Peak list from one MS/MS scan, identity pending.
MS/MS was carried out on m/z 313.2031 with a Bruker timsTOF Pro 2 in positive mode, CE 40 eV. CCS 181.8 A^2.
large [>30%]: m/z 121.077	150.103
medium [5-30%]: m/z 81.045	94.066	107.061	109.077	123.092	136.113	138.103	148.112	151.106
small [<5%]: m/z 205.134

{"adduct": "[M+H]+", "neutral_mass": "312.1950", "precursor_ion": "C18H25N4O+", "fragments": "150.103 C8H12N3+, 148.112 C10H14N+, 138.103 C7H12N3+, 136.113 C9H14N+, 121.077 C7H9N2+, 109.077 C6H9N2+, 107.061 C6H7N2+, 94.066 C6H8N+", "formula": "C18H24N4O", "rdbe": "9", "groups": "amide; tertiary amine; benzene ring; pyrazole", "smiles": "c12n[nH]cc1CN(CC(=O)Nc1c(C)cc(C)cc1C)CC2C"}
